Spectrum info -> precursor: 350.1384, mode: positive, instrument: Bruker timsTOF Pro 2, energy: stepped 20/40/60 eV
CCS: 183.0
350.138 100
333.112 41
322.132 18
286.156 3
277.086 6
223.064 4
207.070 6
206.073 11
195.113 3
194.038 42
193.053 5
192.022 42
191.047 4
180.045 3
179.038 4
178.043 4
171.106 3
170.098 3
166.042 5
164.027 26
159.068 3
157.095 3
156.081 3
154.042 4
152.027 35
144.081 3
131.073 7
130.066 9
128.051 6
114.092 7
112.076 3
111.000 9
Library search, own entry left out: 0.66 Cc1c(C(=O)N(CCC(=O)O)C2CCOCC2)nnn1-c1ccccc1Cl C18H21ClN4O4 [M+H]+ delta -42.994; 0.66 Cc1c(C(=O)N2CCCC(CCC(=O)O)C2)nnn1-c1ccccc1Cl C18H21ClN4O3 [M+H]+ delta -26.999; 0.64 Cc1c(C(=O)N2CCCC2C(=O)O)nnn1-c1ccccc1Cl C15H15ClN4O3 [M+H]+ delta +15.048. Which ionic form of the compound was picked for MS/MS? [M+H]+. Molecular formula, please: C16H20ClN5O2. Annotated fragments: 333.112 C16H18ClN4O2+; 277.086 C13H14ClN4O+; 114.092 C6H12NO+; 112.076 C6H10NO+; 111.000 C6H4Cl+. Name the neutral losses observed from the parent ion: H3N (ammonia) to 333.112. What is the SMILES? Cc1c(C(=O)N2CCCOC(CN)C2)nnn1-c1ccccc1Cl.
